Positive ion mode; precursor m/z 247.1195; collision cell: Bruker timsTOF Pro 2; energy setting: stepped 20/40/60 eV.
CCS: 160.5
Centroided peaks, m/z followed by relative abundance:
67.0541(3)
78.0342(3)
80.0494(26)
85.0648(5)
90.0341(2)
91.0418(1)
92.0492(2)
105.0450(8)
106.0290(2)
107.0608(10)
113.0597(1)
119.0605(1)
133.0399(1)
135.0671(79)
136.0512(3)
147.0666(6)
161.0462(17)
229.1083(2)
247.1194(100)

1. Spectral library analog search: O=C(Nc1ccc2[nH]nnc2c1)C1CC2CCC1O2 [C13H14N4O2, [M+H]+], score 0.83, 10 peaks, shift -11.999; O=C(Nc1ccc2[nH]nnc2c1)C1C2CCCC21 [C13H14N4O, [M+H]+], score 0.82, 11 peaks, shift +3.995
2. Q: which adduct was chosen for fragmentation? [M+H]+
3. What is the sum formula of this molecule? C12H14N4O2
4. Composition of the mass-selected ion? C12H15N4O2+
5. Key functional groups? amide, benzene ring
6. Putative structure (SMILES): O=C(Nc1ccc2[nH]nnc2c1)C1CCCOC1
